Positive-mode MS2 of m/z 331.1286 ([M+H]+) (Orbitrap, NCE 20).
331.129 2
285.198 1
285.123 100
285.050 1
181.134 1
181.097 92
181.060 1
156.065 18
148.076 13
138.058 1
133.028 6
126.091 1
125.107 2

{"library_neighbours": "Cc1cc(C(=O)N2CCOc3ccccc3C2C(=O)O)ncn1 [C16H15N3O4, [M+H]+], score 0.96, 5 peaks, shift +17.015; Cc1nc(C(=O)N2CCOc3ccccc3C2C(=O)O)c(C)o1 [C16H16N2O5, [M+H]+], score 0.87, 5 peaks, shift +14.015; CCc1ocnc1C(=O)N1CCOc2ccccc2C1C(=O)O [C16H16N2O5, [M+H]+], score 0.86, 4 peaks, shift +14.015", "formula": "C17H18N2O5", "smiles": "CCCc1nc(C(=O)N2CCOc3ccccc3C2C(=O)O)co1"}
